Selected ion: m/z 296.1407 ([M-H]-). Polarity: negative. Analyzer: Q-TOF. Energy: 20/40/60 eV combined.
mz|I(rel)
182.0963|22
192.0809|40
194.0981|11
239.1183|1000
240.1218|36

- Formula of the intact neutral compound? C17H19N3O2
- Fragmentation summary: 239.1183 C15H15N2O-
- Detected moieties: amide, imide, aniline nitrogen, urea, benzene ring
- Proposed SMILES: CNC(=O)NC(=O)CNc1ccccc1Cc1ccccc1
